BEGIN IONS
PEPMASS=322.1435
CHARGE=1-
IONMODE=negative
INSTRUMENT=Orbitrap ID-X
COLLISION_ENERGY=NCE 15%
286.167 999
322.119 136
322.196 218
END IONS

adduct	[M+Cl]-
formula	C15H21N5O
fragments	286.167 C15H20N5O-
